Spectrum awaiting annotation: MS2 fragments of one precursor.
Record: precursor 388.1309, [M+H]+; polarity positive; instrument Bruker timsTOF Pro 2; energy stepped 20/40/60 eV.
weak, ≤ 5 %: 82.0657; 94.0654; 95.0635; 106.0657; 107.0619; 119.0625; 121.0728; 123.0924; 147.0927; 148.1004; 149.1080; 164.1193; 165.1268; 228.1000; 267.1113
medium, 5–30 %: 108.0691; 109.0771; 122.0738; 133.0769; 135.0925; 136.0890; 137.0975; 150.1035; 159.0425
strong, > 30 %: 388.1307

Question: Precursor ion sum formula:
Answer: C17H21F3N3O2S+
Question: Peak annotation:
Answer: 159.0425 C8H6F3+
Question: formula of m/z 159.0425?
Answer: C8H6F3+
Question: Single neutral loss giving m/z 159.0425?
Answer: C9H15N3O2S
Question: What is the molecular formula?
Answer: C17H20F3N3O2S
Question: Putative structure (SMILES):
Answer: CN(C1CCCc2c1cnn2C)S(=O)(=O)Cc1ccccc1C(F)(F)F
Question: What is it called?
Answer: N-methyl-N-(1-methyl-4,5,6,7-tetrahydro-1H-indazol-4-yl)-1-[2-(trifluoromethyl)phenyl]methanesulfonamide
